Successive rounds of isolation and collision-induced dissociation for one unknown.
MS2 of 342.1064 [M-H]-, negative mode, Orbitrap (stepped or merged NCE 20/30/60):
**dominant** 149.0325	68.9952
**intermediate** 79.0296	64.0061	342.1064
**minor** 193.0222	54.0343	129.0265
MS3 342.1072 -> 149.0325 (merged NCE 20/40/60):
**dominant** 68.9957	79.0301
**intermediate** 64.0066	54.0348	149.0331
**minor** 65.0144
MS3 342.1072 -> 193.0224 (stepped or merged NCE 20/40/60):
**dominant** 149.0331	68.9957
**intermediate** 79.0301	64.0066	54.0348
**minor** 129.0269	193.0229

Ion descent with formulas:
C15H15F3N3O3- -(C10H11NO3)-> C5H4F3N2-
What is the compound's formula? C15H16F3N3O3. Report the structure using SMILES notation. COc1ccc(CNC(=O)c2cc(C(F)(F)F)nn2C)c(OC)c1.
